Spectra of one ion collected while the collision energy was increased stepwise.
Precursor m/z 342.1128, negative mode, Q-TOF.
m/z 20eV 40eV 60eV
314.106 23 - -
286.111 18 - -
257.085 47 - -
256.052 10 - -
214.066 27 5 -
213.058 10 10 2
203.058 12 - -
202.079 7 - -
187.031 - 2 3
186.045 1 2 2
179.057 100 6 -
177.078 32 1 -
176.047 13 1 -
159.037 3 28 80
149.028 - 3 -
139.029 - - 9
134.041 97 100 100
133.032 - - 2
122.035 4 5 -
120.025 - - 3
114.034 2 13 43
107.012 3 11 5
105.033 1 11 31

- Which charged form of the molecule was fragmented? [M-H]-
- Based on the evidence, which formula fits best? C15H14FN7O2
- Proposed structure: CNC(=O)Cn1cc(NC(=O)c2cn(-c3ccc(F)cc3)nn2)cn1
